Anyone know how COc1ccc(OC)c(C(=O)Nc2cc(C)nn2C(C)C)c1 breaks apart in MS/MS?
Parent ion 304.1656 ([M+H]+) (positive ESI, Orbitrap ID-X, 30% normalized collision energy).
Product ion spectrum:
dominant, 30-100%: 165.055. intermediate, 5-30%: 262.119	286.155	304.166. minor, 0-5%: 194.109	244.108.
